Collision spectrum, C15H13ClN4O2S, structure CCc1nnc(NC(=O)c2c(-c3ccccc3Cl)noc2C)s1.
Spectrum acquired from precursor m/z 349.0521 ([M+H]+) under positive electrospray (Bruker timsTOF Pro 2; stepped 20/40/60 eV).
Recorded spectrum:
mz[122.9999]=8
mz[130.0437]=15 <C4H8N3S+>
mz[150.0110]=30 <C8H5ClN+>
mz[178.0061]=100 <C9H5ClNO+>
mz[220.0169]=10 <C9H6N3O2S+>
mz[349.0525]=54 <C15H14ClN4O2S+>
